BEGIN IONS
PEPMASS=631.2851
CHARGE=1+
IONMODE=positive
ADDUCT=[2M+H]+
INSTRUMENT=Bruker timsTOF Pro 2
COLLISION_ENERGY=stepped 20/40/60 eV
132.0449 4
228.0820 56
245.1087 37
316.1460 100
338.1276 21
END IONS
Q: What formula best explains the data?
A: C17H18FN3O2
Q: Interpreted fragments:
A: 316.1460 C17H19FN3O2+; 245.1087 C14H14FN2O+; 228.0820 C14H11FNO+; 132.0449 C8H6NO+
Q: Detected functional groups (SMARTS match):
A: amide; urea; benzene ring; aryl fluoride
Q: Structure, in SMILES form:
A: CCNC(=O)NCc1cccc(NC(=O)c2cccc(F)c2)c1
